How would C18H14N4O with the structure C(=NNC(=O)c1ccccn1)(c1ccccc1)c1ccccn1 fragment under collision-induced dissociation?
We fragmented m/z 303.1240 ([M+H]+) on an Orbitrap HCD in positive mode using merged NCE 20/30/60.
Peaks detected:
major (> 30 %): 96.0440,181.0759 [C12H9N2+],303.1235 [C18H15N4O+]. moderate (5–30 %): 77.0383 [C6H5+],78.0335 [C5H4N+],95.0487,105.0443 [C6H5N2+]. minor (≤ 5 %): 51.0226,53.0383,80.0492 [C5H6N+],124.0391,224.0818 [C13H10N3O+].
